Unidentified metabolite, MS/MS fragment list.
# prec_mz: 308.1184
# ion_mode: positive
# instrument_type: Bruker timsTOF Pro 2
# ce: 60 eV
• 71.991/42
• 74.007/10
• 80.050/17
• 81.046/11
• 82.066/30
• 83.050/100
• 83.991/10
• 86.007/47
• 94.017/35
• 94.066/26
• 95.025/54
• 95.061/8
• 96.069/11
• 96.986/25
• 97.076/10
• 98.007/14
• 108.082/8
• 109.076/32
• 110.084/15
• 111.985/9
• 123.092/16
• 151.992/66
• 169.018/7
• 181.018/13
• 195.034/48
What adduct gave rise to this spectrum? [M+H]+. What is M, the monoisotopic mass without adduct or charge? 307.1103. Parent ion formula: C13H18N5O2S+. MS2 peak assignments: 195.034 C7H7N4OS+; 151.992 C5H2N3OS+; 83.050 C5H7O+. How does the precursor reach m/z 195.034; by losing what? C6H11NO. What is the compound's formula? C13H17N5O2S. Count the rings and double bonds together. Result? 8. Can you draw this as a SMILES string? CN1CCN(c2nnc(-c3ccon3)s2)CC12CCOC2.
